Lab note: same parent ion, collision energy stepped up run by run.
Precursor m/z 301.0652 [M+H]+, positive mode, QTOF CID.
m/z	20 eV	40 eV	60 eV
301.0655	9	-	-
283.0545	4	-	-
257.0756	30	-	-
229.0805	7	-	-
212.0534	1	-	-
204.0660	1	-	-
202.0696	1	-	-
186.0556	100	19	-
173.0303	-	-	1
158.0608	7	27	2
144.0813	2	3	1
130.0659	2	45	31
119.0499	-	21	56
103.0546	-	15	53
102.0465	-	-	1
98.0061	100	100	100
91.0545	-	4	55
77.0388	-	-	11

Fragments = 257.0756 C14H13N2OS+; 186.0556 C11H8NO2+; 158.0608 C10H8NO+; 130.0659 C9H8N+; 98.0061 C4H4NS+; 91.0545 C7H7+; 77.0388 C6H5+
Formula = C15H12N2O3S
Smiles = c1(-c2ccc(C)cc2)ocnc1C(=O)OCc1nccs1
